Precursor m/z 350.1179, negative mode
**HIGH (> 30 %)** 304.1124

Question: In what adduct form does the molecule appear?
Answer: [M+HCOO]-
Question: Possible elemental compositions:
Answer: C15H19N3O2S (-0.3 ppm), C14H21ClFNO3 (+1.0 ppm), C10H22F3N3S2 (-3.4 ppm), C8H22ClFN5O2P (+4.4 ppm), C10H14F3N7O (-4.9 ppm); 22 CHNOPSFCl formulas within 5 ppm
Question: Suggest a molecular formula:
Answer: C15H19N3O2S
Question: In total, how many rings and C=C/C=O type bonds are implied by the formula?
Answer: 8
Question: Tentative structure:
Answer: CCC1(CNC(=O)c2cnc3c(c2)NC(=O)CS3)CCC1
Question: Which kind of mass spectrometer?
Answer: Orbitrap ID-X
Question: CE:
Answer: 20% (normalized)
